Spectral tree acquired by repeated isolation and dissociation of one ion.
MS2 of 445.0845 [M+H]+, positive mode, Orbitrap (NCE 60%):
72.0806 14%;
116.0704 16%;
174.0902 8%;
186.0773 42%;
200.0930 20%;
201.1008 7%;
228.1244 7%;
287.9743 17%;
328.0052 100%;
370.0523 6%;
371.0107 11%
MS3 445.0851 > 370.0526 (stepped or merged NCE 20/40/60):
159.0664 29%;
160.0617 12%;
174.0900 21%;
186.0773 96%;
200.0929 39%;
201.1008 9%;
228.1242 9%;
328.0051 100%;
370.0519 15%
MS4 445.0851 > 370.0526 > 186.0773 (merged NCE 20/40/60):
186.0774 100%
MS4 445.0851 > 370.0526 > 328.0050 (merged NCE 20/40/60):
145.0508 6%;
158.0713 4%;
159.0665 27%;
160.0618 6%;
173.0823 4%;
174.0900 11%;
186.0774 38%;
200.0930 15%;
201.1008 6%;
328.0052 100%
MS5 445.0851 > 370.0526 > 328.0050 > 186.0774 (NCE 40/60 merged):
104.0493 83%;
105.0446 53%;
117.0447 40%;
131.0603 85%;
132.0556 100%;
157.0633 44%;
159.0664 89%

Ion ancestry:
C15H22IN6O2+ -(C2H5NO2)-> C13H17IN5+ -(C3H6)-> C10H11IN5+
1. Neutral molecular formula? C15H21IN6O2
2. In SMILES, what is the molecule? O(C)C(=O)NC(C)CNc1nccc(-c2cn(C(C)C)nc2I)n1
